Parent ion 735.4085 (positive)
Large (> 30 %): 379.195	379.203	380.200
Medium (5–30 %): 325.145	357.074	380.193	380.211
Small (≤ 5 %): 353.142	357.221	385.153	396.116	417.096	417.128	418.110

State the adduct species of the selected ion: [2M+Na]+. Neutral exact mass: 356.2100. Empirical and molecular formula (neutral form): C21H28N2O3. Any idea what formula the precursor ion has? C42H56N4NaO6+. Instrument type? Bruker timsTOF Pro 2. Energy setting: 20 eV. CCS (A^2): 264.8.
